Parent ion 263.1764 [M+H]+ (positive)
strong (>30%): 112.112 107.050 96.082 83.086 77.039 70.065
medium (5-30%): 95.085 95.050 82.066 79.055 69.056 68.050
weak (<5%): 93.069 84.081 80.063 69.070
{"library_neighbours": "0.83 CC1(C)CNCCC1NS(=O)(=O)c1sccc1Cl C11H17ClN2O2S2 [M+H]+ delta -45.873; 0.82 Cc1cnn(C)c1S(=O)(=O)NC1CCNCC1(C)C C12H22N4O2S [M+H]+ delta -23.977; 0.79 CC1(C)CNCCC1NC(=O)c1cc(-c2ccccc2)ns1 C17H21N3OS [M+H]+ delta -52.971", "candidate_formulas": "C12H23FN2O3 (-0.6 ppm), C15H22N2O2 (+3.8 ppm), C10H23ClN6 (+7.1 ppm), C12H26N2O2S (-9.1 ppm); 8 CHNOPSFCl formulas within 10 ppm", "formula": "C15H22N2O2", "fragments": "112.112 C7H14N+, 96.082 C6H10N+, 83.086 C6H11+, 77.039 C6H5+, 70.065 C4H8N+", "diagnostic_ions": "77.039 = phenyl", "smiles": "CC1(C)CNCCC1NC(=O)COc1ccccc1", "instrument": "Bruker timsTOF Pro 2", "collision_energy": "60 eV", "ccs": "166.2"}
